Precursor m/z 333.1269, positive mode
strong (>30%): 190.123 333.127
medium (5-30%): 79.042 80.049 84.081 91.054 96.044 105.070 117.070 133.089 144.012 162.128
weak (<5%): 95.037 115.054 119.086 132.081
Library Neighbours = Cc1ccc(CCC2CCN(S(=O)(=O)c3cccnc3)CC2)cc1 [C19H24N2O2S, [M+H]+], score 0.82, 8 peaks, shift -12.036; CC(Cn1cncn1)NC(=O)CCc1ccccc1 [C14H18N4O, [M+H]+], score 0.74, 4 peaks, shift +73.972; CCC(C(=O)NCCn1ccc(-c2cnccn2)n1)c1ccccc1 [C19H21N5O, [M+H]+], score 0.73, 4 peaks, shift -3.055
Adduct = [M+H]+
Neutral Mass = 332.1195
Formula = C17H20N2O3S
Fragments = 190.123 C12H16NO+, 162.128 C11H16N+, 144.012 C5H6NO2S+, 105.070 C8H9+, 91.054 C7H7+, 84.081 C5H10N+, 80.049 C5H6N+, 79.042 C5H5N+
Diagnostic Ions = 91.054 = benzyl/tropylium
Name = 3,5-dimethyl-2-phenyl-4-(pyridine-3-sulfonyl)morpholine
Smiles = CC1COC(c2ccccc2)C(C)N1S(=O)(=O)c1cccnc1
Instrument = Bruker timsTOF Pro 2
Collision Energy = stepped 20/40/60 eV
Ccs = 169.2
